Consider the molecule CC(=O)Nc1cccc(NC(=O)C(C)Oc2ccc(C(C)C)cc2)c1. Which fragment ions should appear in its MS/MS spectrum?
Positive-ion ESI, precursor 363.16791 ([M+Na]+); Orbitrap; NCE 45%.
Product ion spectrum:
ABUNDANT (30-100%) at m/z 172.06036 [C8H9N2NaO+], 227.07904 [C11H12N2NaO2+], 228.08688 [C11H13N2NaO2+].
